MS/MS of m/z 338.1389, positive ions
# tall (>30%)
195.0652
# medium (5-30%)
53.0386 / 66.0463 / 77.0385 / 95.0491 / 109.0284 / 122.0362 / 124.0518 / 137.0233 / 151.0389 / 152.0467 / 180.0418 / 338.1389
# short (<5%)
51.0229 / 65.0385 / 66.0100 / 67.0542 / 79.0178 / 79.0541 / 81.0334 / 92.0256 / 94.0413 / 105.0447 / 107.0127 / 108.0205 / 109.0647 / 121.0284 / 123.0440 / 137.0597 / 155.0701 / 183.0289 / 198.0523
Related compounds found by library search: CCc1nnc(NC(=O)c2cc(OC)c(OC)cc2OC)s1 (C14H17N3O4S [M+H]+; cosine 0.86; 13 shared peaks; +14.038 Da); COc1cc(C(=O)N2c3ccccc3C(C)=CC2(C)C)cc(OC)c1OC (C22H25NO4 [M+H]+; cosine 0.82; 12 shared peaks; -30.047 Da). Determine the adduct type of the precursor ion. [M+H]+. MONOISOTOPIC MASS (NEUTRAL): 337.1314. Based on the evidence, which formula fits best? C20H19NO4. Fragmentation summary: 195.0652 C10H11O4+, 180.0418 C9H8O4+, 152.0467 C8H8O3+, 151.0389 C8H7O3+, 124.0518 C7H8O2+, 123.0440 C7H7O2+, 122.0362 C7H6O2+, 77.0385 C6H5+. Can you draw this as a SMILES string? COc1cc(OC)c(C(=O)Nc2cccc3ccccc23)cc1OC. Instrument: Orbitrap ID-X, MSn scans merged into one pseudo-MS2. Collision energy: NCE 15/20/30/40/60 merged.
